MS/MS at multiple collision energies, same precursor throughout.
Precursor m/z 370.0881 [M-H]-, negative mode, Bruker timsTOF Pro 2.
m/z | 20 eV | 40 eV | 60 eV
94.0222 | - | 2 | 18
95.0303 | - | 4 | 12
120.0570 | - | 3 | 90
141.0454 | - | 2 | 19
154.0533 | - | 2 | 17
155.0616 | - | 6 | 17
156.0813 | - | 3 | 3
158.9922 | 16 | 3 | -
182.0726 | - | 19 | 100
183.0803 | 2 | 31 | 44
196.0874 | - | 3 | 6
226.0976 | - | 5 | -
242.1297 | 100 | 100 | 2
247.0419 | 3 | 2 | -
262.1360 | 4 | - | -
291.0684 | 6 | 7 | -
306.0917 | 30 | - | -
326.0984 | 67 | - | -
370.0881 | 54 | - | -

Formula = C15H18FN3O5S
Smiles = COCCn1nc(C)c(NS(=O)(=O)c2ccc(C(=O)O)cc2F)c1C
